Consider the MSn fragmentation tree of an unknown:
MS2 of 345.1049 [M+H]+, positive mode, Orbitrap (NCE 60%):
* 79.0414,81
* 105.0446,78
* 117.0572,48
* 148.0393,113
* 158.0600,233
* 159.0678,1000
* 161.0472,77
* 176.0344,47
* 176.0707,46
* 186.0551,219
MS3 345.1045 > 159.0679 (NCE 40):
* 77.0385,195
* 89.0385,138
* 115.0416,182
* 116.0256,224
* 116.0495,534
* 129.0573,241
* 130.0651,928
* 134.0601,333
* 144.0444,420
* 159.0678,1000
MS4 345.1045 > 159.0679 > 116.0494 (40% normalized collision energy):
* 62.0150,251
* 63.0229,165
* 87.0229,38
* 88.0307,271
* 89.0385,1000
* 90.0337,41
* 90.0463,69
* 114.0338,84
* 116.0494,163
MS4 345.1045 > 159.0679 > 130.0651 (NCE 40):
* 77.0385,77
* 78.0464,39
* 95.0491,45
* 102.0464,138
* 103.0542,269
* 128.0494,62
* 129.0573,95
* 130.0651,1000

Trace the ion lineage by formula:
C18H15F2N2O3+ -(C8H6F2NO2)-> C10H9NO+ -(C2H3O)-> C8H6N+
C18H15F2N2O3+ -(C8H6F2NO2)-> C10H9NO+ -(CHO)-> C9H8N+
{"formula": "C18H14F2N2O3", "smiles": "c1c(NC(=O)c2ccnc3ccc(OC)cc23)cccc1OC(F)F", "name": "N-[3-(difluoromethoxy)phenyl]-6-methoxyquinoline-4-carboxamide"}
